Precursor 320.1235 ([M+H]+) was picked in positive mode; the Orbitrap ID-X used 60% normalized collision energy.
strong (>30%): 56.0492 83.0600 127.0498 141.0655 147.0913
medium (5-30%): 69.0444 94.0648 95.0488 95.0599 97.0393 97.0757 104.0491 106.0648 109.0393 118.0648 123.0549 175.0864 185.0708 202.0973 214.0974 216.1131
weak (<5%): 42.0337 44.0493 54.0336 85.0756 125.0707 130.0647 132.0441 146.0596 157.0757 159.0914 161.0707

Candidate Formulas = C12H21ClF3NO3 (+0.1 ppm), C15H17N3O5 (-1.9 ppm), C11H13F4N7 (-2.0 ppm), C15H23ClFNOS (-3.3 ppm); 21 CHNOPSFCl formulas within 5 ppm
Formula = C15H17N3O5
Groups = carboxylic acid; amide; benzene ring; pyrazole
Smiles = Cc1c(NC(=O)COCC(=O)O)c(=O)n(-c2ccccc2)n1C
